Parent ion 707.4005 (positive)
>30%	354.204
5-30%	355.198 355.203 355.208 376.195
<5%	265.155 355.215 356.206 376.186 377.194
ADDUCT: [2M+H]+
NEUTRAL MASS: 353.1951
FORMULA: C17H27N3O5
SMILES: CCC(CC)c1cc(C(=O)N2CCOC(CN(C)CC(=O)O)C2)on1
INSTRUMENT: Bruker timsTOF Pro 2
COLLISION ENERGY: 40 eV
